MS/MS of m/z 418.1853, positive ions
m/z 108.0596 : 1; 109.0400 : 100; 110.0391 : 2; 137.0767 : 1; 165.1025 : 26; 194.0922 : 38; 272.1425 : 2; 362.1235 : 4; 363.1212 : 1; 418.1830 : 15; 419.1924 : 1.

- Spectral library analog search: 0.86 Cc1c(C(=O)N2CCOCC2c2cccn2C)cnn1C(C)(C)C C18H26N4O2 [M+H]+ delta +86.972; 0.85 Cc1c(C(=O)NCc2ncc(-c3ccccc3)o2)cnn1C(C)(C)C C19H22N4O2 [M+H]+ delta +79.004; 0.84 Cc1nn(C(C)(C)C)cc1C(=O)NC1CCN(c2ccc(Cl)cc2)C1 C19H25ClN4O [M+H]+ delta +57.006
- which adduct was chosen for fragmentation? [M+Na]+
- Neutral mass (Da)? 395.1957
- What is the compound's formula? C21H25N5O3
- Annotate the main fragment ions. 362.1235 C17H17N5NaO3+; 194.0922 C9H12N3O2+; 165.1025 C9H13N2O+; 109.0400 C5H5N2O+
- How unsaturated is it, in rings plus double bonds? 12
- Tentative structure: Cc1cc(C(=O)N2CCOCC2c2noc(-c3ccccc3)n2)nn1C(C)(C)C
- Best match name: 4-(1-tert-butyl-5-methyl-1H-pyrazole-3-carbonyl)-3-(5-phenyl-1,2,4-oxadiazol-3-yl)morpholine
- MS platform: Bruker timsTOF Pro 2
- CE: 40 eV
- Collision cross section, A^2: 207.2
